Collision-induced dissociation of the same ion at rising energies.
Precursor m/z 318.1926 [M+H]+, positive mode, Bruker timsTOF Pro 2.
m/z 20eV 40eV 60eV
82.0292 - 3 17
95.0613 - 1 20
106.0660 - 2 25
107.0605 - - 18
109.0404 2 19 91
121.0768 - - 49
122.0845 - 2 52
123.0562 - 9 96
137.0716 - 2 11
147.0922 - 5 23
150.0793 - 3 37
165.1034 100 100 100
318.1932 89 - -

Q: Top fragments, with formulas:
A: 165.1034 C9H13N2O+; 147.0922 C9H11N2+; 137.0716 C7H9N2O+; 123.0562 C6H7N2O+; 122.0845 C7H10N2+; 121.0768 C7H9N2+; 109.0404 C5H5N2O+; 107.0605 C6H7N2+
Q: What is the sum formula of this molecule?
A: C16H23N5O2
Q: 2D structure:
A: c1(C2CCN(C(=O)c3cn(C)nc3C(C)(C)C)C2)nc(C)no1
Q: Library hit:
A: 5-[1-(3-tert-butyl-1-methyl-1H-pyrazole-4-carbonyl)pyrrolidin-3-yl]-3-methyl-1,2,4-oxadiazole
